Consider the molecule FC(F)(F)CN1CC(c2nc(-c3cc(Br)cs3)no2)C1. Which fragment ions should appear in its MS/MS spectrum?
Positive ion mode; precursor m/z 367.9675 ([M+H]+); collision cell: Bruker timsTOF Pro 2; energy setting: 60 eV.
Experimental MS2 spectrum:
MZ: [77.0160,81.9881,83.0105,92.0313,94.9829,108.9978,112.0373,121.9945,148.9059,186.9090,187.9171,200.9124,214.9272,228.9094]
y: [2,5,5,100,2,2,70,7,20,8,7,44,4,2]
CCS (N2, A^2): 178.0
